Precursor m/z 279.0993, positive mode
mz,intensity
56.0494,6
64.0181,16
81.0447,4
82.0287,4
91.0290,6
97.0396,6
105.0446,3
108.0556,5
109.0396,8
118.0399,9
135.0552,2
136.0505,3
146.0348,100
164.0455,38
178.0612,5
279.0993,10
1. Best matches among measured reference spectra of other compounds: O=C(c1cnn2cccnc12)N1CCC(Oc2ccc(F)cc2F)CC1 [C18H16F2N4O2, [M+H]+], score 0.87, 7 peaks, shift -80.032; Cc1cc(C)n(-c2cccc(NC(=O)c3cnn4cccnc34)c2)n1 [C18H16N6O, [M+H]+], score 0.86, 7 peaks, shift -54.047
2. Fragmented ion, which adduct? [M+H]+
3. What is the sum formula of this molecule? C14H10N6O
4. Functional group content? amide, benzene ring, pyrazole, pyrimidine
5. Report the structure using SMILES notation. O=C(Nc1ccc2cn[nH]c2c1)c1cnn2cccnc12
6. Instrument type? Orbitrap ID-X, MSn scans merged into one pseudo-MS2
7. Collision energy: NCE 20/30/40/60 merged
